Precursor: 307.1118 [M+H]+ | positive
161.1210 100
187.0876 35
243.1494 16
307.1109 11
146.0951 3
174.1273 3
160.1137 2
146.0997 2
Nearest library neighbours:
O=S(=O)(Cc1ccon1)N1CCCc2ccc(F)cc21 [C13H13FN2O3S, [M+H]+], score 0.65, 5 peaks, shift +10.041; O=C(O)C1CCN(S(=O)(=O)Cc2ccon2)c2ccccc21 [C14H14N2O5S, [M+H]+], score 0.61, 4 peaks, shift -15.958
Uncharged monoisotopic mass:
306.1038
Formula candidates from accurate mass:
C15H18N2O3S (+2.3 ppm), C12H16F6O2 (-3.0 ppm), C14H20ClFO4 (+3.6 ppm), C8H18F3N4O3P (-7.6 ppm), C15H21ClF2S (+8.1 ppm); 51 CHNOPSFCl formulas within 10 ppm
Identify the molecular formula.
C15H18N2O3S
Main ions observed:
161.1210 C11H15N+; 146.0951 C10H12N+
Can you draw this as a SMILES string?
CC1(C)CCN(S(=O)(=O)Cc2ccon2)c2ccccc21
Which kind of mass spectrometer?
Bruker timsTOF Pro 2
Which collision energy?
20 eV
Collision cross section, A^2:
163.9
